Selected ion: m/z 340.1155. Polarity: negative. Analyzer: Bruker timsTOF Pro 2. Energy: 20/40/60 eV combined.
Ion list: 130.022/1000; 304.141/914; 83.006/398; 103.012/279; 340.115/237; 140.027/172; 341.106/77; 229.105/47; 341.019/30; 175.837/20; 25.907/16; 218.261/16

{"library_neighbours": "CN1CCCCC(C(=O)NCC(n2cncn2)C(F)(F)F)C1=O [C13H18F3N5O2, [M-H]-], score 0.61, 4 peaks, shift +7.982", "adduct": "[M+Cl]-", "candidate_formulas": "C12H18F3N5O (-0.8 ppm), C14H22ClF2N3 (-3.1 ppm), C17H23NO2S (+3.8 ppm), C7H21F2N7O2S (+5.1 ppm), C14H19N5O3 (-8.8 ppm); 21 CHNOPSFCl formulas within 10 ppm", "formula": "C12H18F3N5O", "precursor_ion": "C12H18ClF3N5O-", "groups": "amide; tertiary amine; pyrrolidine; trifluoromethyl", "smiles": "CC1C(C(=O)NCC(n2cncn2)C(F)(F)F)CCN1C"}
